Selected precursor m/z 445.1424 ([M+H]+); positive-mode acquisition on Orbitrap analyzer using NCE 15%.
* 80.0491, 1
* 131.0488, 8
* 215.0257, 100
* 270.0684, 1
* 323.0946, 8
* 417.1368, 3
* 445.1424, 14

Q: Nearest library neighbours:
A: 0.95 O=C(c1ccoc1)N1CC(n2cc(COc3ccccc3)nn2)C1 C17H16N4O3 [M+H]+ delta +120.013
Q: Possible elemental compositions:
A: C12H22F2N8O6S (0.0 ppm), C25H21ClN4O2 (-0.4 ppm), C23H22F6S (+1.1 ppm); 143 CHNOPSFCl formulas within 5 ppm
Q: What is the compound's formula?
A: C25H21ClN4O2
Q: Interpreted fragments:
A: 215.0257 C13H8ClO+; 131.0488 C9H7O+
Q: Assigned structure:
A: O=C(c1ccc(-c2cccc(Cl)c2)cc1)N1CC(n2cc(COc3ccccc3)nn2)C1
